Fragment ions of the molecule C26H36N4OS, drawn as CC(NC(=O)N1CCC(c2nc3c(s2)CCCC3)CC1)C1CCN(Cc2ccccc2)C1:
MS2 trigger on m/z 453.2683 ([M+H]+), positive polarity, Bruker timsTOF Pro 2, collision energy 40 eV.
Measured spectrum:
MAJOR (>30%): m/z 231.1497 [C14H19N2O+]
MODERATE (5-30%): m/z 91.0545 [C7H7+],139.0868 [C7H11N2O+],223.1267 [C12H19N2S+]
CCS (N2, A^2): 210.3
